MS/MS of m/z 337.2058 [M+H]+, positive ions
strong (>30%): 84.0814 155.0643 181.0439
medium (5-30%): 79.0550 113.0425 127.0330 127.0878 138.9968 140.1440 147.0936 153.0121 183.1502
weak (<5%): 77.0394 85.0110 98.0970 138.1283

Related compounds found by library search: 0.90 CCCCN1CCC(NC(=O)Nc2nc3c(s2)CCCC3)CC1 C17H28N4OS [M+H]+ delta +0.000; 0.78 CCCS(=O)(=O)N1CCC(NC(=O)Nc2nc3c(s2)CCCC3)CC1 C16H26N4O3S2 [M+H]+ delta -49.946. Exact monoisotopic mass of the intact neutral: 336.1984. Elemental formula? C17H28N4OS. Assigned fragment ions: 181.0439 C8H9N2OS+, 155.0643 C7H11N2S+, 84.0814 C5H10N+. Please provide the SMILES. CC(C)CN1CCC(NC(=O)Nc2nc3c(s2)CCCC3)CC1. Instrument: Bruker timsTOF Pro 2. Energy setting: 60 eV. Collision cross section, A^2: 188.8.
